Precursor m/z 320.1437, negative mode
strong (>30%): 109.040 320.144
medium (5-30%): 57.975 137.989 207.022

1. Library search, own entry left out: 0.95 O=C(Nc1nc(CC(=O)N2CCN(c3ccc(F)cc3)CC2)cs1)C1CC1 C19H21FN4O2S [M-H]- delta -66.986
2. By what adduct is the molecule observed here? [M-H]-
3. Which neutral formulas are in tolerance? C16H23N3O2S (-0.4 ppm), C16H20F5N (-1.9 ppm), C11H24ClN7S (+2.3 ppm), C13H21F2N3O4 (+3.0 ppm), C11H23F4N3OS (+3.7 ppm); 16 CHNOPSFCl formulas within 5 ppm
4. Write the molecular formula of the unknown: C16H23N3O2S
5. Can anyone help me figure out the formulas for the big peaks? 207.022 C9H7N2O2S-; 137.989 C5H2N2OS-
6. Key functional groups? amide; piperidine; thiazole
7. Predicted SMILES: CCC1CCCCN1C(=O)Cc1csc(NC(=O)C2CC2)n1
8. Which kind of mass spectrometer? Orbitrap ID-X
9. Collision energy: stepped or merged NCE 20/60
